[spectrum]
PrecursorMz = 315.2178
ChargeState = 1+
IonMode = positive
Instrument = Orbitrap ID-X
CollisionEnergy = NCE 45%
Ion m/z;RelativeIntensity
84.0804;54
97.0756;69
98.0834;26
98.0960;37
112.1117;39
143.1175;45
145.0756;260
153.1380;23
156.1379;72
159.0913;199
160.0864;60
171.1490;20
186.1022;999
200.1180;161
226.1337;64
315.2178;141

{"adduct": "[M+H]+", "formula": "C18H26N4O", "groups": "alcohol, tertiary amine, benzene ring, piperazine, pyrimidine", "smiles": "Cc1ccc2ncnc(N3CCN(CC(C)(C)O)CC3C)c2c1", "name": "2-methyl-1-[3-methyl-4-(6-methylquinazolin-4-yl)piperazin-1-yl]propan-2-ol"}
